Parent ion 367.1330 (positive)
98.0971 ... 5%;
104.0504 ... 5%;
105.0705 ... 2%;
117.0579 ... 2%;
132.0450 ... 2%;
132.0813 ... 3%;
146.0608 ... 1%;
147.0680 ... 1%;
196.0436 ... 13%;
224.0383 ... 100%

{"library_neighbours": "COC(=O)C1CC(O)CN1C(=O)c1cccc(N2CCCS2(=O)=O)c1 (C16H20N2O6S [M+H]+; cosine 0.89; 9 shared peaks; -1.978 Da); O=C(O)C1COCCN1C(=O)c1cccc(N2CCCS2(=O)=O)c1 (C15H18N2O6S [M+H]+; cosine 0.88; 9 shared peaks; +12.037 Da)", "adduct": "[M+H]+", "formula": "C17H22N2O5S", "fragments": "224.0383 C10H10NO3S+; 196.0436 C9H10NO2S+; 132.0813 C9H10N+; 104.0504 C7H6N+; 98.0971 C6H12N+", "smiles": "O=C(NC1(C(=O)O)CCCCC1)c1cccc(N2CCCS2(=O)=O)c1", "instrument": "Bruker timsTOF Pro 2", "collision_energy": "40 eV", "ccs": "179.1"}
